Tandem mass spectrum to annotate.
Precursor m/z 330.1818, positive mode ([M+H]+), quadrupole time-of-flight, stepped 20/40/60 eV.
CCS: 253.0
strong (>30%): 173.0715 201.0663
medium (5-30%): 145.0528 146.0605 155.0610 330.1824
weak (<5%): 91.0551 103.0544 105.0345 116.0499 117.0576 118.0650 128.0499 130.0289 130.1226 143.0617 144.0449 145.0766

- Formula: C18H23N3O3
- Which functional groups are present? amide, benzene ring
- Structure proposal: CCN(CC1CCOC1)C(=O)Cn1nc(C)c2ccccc2c1=O
- Exam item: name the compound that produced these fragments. N-ethyl-2-(4-methyl-1-oxo-1,2-dihydrophthalazin-2-yl)-N-[(oxolan-3-yl)methyl]acetamide
